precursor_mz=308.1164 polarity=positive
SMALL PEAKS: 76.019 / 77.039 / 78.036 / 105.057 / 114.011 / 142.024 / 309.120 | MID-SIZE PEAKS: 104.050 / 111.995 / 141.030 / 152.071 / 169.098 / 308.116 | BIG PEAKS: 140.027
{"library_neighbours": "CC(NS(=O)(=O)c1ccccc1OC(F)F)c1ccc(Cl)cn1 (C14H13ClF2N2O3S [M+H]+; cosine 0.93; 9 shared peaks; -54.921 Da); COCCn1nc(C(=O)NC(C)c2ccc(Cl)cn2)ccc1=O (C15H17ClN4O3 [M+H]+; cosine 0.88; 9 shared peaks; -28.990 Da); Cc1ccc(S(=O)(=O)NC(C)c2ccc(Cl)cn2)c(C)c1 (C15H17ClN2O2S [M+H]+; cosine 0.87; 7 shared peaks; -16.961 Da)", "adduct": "[M+H]+", "formula": "C15H18ClN3O2", "smiles": "CC(NC(=O)c1cc(C(C)(C)C)on1)c1ccc(Cl)cn1", "instrument": "Bruker timsTOF Pro 2", "collision_energy": "20/40/60 eV combined", "ccs": "178.4"}
